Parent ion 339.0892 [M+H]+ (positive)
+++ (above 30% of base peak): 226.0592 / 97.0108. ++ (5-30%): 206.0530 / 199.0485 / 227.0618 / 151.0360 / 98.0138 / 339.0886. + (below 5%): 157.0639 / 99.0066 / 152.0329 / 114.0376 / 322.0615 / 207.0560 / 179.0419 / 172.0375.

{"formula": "C15H13F3N4S", "smiles": "FC(F)(F)c1cccc(C(NCc2ccsc2)c2nnc[nH]2)c1", "name": "[(thiophen-3-yl)methyl][(4H-1,2,4-triazol-3-yl)[3-(trifluoromethyl)phenyl]methyl]amine", "instrument": "Bruker timsTOF Pro 2", "collision_energy": "20/40/60 eV combined", "ccs": "175.4"}
